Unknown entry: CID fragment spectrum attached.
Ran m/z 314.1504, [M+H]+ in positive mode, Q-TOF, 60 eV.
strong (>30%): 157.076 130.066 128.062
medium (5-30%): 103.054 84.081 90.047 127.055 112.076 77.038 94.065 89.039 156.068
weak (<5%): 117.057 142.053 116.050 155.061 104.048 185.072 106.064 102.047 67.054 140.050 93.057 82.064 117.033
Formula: C17H19N3O3
Smiles: O=C(O)C1CCN(C(=O)Cc2ccc(-n3cccn3)cc2)CC1
Name: 1-{2-[4-(1H-pyrazol-1-yl)phenyl]acetyl}piperidine-4-carboxylic acid
